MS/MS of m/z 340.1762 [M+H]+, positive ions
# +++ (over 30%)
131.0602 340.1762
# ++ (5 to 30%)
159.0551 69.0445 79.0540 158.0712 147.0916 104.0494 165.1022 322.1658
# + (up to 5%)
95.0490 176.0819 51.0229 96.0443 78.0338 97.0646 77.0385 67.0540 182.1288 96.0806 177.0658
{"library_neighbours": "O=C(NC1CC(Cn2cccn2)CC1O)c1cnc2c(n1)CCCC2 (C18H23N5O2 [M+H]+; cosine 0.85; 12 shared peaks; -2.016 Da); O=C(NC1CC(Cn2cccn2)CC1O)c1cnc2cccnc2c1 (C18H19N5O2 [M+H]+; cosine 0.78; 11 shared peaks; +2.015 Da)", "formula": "C18H21N5O2", "precursor_ion": "C18H22N5O2+", "smiles": "n1(CC2CC(O)C(NC(=O)Cc3c[nH]c4cccnc34)C2)cccn1", "instrument": "Orbitrap ID-X, MSn scans merged into one pseudo-MS2", "collision_energy": "merged NCE 20/30/40/60"}
